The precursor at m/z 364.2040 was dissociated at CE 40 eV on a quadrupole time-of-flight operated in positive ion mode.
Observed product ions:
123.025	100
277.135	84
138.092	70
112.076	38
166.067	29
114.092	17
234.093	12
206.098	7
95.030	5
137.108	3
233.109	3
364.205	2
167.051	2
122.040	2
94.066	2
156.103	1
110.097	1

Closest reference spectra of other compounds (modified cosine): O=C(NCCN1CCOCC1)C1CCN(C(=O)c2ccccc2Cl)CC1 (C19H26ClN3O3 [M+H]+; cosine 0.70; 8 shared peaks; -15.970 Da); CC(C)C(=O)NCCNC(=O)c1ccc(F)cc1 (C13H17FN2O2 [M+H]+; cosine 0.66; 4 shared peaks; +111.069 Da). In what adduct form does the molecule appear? [M+H]+. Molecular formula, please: C19H26FN3O3. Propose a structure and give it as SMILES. O=C(NCCN1CCOCC1)C1CCCN(C(=O)c2ccc(F)cc2)C1. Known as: 1-(4-fluorobenzoyl)-N-[2-(morpholin-4-yl)ethyl]piperidine-3-carboxamide.
